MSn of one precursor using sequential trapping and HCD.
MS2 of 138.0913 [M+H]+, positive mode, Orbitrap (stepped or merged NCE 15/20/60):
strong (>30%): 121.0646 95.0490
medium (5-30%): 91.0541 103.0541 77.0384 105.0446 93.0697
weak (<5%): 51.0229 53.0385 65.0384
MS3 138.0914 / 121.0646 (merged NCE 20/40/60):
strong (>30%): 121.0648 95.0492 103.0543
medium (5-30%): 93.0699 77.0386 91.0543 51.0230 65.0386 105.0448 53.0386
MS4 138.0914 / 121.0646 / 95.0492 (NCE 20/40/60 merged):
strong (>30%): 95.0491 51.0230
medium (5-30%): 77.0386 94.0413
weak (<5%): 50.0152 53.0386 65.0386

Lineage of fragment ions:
C8H12NO+, minus H3N gives C8H9O+, minus C2H2 gives C6H7O+
FORMULA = C8H11NO
CLASS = Benzenoids > Benzene and substituted derivatives > Phenethylamines
NP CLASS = Alkaloids > Tyrosine alkaloids > Phenylethylamines
SMILES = NCCc1ccc(O)cc1
NAME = tyramine
